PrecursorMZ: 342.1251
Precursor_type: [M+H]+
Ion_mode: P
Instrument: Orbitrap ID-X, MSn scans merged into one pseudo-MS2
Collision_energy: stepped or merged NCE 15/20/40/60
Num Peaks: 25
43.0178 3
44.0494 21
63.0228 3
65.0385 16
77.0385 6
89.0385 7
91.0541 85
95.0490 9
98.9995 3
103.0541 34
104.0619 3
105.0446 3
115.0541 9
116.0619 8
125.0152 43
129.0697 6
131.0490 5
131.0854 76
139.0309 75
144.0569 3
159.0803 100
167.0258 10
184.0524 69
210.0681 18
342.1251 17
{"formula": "C20H20ClNO2", "smiles": "CC(Cc1cc2ccccc2o1)NC(=O)CCc1cccc(Cl)c1"}
